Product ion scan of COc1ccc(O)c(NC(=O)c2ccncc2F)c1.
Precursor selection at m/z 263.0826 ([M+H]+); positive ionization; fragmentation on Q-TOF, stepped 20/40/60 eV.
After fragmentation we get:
97.034 / 0.21 C5H4FN+; 98.041 / 0.62 C5H5FN+; 114.036 / 0.18; 123.036 / 0.10 C6H4FN2+; 124.021 / 0.16 C6H3FNO+; 243.076 / 0.11 C13H11N2O3+; 245.072 / 0.35 C13H10FN2O2+; 263.084 / 1.00 C13H12FN2O3+
